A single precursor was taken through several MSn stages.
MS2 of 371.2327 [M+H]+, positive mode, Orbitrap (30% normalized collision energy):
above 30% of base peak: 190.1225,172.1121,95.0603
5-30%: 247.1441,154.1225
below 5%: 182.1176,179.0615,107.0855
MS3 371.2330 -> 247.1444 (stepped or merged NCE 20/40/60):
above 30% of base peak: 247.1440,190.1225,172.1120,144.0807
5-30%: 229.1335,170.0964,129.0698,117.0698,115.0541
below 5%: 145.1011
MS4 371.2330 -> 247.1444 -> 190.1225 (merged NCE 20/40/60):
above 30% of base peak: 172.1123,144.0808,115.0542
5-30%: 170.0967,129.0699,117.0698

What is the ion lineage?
C22H31N2O3+ -(C8H12O)-> C14H19N2O2+ -(C2H3NO)-> C12H16NO+
Deduce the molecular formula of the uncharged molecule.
C22H30N2O3
Output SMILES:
O=C(CCC1CCCC1)NCC(=O)N1CCCC2(C1)OCc1ccccc12
